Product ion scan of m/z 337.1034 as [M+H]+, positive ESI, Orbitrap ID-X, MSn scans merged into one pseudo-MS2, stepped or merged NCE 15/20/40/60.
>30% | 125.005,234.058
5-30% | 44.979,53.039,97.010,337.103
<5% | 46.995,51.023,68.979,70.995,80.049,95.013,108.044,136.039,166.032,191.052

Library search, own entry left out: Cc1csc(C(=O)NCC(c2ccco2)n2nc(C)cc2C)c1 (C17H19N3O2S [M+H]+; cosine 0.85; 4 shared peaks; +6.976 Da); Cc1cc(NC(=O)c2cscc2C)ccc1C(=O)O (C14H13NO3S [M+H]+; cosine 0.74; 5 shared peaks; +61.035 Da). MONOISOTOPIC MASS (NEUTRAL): 336.0966. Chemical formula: C16H20N2O2S2. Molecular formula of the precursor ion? C16H21N2O2S2+. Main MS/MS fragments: 234.058 C12H12NO2S+; 136.039 C7H6NO2+; 125.005 C6H5OS+; 97.010 C5H5S+; 68.979 C3HS+; 53.039 C4H5+; 44.979 CHS+. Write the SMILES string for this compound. Cc1csc(C(=O)NCC(c2ccco2)N2CCSCC2)c1.
